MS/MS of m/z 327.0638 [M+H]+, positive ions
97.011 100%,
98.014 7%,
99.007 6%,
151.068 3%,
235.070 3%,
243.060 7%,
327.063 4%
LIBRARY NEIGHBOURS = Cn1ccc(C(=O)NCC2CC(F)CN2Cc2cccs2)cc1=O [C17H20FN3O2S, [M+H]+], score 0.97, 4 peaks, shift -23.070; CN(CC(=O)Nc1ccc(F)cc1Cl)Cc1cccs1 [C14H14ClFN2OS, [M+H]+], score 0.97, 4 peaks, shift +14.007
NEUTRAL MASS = 326.0559
FORMULA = C14H15FN2O2S2
PRECURSOR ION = C14H16FN2O2S2+
SMILES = O=S1(=O)CCCN1c1cc(NCc2ccsc2)ccc1F
INSTRUMENT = Bruker timsTOF Pro 2
COLLISION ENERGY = 20 eV
CCS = 171.0
